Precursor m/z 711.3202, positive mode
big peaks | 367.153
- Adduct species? [2M+Na]+
- Determine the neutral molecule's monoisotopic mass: 344.1649
- Molecular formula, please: C18H21FN4O2
- Which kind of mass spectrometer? Bruker timsTOF Pro 2
- CE: 20/40/60 eV combined
- CCS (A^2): 261.8
